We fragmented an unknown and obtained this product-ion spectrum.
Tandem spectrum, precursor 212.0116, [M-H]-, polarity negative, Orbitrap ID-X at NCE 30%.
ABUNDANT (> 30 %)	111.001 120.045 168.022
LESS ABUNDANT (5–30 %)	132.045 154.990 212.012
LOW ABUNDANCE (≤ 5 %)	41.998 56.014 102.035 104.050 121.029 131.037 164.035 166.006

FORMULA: C9H8ClNO3
SMILES: O=C(O)CNC(=O)c1ccc(Cl)cc1
